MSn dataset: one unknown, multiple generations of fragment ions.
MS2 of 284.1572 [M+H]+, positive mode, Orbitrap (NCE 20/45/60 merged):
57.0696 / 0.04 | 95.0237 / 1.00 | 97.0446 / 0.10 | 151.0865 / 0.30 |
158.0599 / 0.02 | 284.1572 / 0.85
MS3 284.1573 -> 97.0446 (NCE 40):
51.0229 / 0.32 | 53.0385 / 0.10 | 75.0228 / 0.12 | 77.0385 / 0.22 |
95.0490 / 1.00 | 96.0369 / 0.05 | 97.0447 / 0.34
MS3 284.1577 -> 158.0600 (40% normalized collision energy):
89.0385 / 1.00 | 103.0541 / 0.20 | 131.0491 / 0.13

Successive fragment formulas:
C14H20F2N3O+ -(C8H14FN3O)-> C6H6F+
FORMULA	C14H19F2N3O
SMILES	CC(C)Cn1cc(C(=O)N2CC3(C2)CC(F)(F)C3)cn1
